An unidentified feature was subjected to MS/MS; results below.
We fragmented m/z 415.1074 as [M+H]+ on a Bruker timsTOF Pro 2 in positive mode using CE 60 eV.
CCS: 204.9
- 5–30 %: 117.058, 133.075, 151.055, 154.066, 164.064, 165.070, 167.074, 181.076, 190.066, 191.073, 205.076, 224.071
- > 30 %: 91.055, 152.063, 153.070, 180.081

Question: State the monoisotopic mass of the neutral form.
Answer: 414.0998
Question: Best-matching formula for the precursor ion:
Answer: C19H19N4O5S+
Question: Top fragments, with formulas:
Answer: 133.075 C8H9N2+, 91.055 C7H7+
Question: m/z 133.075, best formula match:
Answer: C8H9N2+
Question: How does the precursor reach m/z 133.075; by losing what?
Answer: C11H10N2O5S
Question: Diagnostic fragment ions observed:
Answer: 91.055 = benzyl/tropylium
Question: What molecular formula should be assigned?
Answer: C19H18N4O5S
Question: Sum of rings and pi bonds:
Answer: 13
Question: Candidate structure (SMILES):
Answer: CN(C)S(=O)(=O)c1ccc2c(c1)oc(=O)n2Cc1nc(Cc2ccccc2)no1
